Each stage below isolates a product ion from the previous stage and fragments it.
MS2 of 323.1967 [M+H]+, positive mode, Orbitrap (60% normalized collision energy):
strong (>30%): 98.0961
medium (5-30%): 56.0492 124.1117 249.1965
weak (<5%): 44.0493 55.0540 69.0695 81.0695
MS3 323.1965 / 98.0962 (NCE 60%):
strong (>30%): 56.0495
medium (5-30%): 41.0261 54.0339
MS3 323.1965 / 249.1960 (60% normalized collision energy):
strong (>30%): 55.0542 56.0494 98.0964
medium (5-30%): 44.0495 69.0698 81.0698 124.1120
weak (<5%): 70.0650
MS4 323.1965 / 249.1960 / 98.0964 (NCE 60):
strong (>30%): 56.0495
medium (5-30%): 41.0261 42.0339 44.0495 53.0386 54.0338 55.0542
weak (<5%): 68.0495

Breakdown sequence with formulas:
C17H27N2O4+, minus C11H15NO4 gives C6H12N+
C17H27N2O4+, minus C2H2O3 gives C15H25N2O+, minus C9H13NO gives C6H12N+
{"formula": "C17H26N2O4", "smiles": "OC(=O)C(CCC)N1C(=O)C2CC3CCCCC3N2C(=O)C1C", "name": "Perindoprilat Lactam A"}
